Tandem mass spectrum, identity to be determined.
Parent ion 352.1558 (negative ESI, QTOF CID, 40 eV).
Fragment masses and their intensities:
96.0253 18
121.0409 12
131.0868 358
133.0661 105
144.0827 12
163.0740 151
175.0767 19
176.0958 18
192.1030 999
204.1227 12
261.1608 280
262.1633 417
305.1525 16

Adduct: [M-H]-
Fragments: 192.1030 C11H14NO2-; 133.0661 C9H9O-; 131.0868 C10H11-
Formula: C21H23NO4
Rdbe: 11
Smiles: Cc1cccc(CC(CNC(=O)C2CCOc3ccccc32)C(=O)O)c1
Name: 3-[(3,4-dihydro-2H-1-benzopyran-4-yl)formamido]-2-[(3-methylphenyl)methyl]propanoic acid
